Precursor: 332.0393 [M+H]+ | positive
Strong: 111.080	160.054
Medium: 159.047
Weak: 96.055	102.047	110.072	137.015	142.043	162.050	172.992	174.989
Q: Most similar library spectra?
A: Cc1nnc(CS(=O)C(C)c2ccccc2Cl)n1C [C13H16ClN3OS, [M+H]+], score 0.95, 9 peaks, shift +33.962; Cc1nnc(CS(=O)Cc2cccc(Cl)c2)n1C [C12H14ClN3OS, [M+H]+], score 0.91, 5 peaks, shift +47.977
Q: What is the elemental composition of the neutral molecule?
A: C13H15Cl2N3OS
Q: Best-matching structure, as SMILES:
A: Cc1nnc(CS(=O)C(C)c2ccc(Cl)c(Cl)c2)n1C
Q: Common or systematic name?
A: 3-{[1-(3,4-dichlorophenyl)ethanesulfinyl]methyl}-4,5-dimethyl-4H-1,2,4-triazole
Q: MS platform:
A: Bruker timsTOF Pro 2
Q: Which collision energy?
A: 20/40/60 eV combined
Q: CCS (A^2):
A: 160.9
